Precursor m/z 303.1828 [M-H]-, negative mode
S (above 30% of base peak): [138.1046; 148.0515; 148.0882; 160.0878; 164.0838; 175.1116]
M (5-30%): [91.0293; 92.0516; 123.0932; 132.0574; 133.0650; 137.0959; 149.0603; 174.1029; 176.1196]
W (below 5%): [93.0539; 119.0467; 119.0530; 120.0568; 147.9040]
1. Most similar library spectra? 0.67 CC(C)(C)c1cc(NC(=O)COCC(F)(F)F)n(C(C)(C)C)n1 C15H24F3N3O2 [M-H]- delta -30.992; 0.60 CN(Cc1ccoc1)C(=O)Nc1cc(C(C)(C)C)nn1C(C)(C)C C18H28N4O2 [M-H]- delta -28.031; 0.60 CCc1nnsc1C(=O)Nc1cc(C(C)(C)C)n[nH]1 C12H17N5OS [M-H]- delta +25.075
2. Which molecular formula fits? C16H24N4O2
3. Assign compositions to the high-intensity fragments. 176.1196 C10H14N3-, 164.0838 C8H10N3O-, 148.0882 C8H10N3-, 138.1046 C7H12N3-, 123.0932 C7H11N2-
4. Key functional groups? amide; pyrazole
5. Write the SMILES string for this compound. Cc1cnoc1C(=O)Nc1cc(C(C)(C)C)nn1C(C)(C)C
6. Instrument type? Bruker timsTOF Pro 2
7. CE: 60 eV
8. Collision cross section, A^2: 182.1
